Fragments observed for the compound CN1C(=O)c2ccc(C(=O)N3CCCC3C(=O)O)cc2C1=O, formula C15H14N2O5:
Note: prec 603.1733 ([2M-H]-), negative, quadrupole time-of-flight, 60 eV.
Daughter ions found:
160.040 100
172.079 3
201.067 38
229.099 7
255.076 5
257.094 17
Collision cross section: 228.1
